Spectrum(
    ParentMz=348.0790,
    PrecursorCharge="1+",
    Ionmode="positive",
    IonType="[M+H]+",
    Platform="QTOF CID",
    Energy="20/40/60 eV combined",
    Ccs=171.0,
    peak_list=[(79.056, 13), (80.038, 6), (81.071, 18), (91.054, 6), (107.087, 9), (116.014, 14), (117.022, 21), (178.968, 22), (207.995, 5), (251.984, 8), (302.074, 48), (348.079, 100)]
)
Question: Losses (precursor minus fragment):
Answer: CH2O2 (formic acid (or H2O + CO)) to 302.074
Question: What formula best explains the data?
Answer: C13H18ClN3O4S
Question: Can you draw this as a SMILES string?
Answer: S(=O)(=O)(c1c(Cl)cnn1C)N1C(C(=O)O)CC2CCCCC21
Question: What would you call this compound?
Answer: 1-[(4-chloro-1-methyl-1H-pyrazol-5-yl)sulfonyl]-octahydro-1H-indole-2-carboxylic acid
